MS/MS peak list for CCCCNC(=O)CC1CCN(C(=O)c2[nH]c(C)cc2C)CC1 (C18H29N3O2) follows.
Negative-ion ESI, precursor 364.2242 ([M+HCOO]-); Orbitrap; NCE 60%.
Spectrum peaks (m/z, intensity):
above 30% of base peak: 44.998. 5-30%: 137.071; 197.165. below 5%: 41.998; 94.066.
